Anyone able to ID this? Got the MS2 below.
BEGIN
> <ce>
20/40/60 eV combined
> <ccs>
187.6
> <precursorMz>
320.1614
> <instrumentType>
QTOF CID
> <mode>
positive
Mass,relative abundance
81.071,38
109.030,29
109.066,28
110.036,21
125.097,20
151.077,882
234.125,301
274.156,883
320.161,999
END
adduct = [M+H]+
neutral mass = 319.1532
precursor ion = C16H22N3O4+
neutral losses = CH2O2 (formic acid (or H2O + CO)) to 274.156
formula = C16H21N3O4
smiles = Cc1oc(C(C)C)cc1C(=O)Nc1cnn(C(C)(C)C(=O)O)c1
name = 2-methyl-2-{4-[2-methyl-5-(propan-2-yl)furan-3-amido]-1H-pyrazol-1-yl}propanoic acid
